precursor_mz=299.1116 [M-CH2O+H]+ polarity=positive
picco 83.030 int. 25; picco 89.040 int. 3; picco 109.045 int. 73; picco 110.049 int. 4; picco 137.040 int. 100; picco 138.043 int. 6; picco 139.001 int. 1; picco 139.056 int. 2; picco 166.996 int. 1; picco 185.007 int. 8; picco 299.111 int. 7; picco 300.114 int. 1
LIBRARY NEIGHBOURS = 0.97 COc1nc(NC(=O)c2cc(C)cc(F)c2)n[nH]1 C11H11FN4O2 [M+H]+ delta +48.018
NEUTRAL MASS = 328.1145
FORMULA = C16H21FO4S
FRAGMENTS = 185.007 C8H6FO2S+, 137.040 C8H6FO+, 109.045 C7H6F+, 83.030 C5H4F+
RDBE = 6
GROUPS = sulfone; benzene ring; aryl fluoride
SMILES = O=S(=O)(Cc1cc(F)cc2c1OCOC2)CC1CCCCC1
INSTRUMENT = Bruker timsTOF Pro 2
COLLISION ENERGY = 20/40/60 eV combined
CCS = 183.8
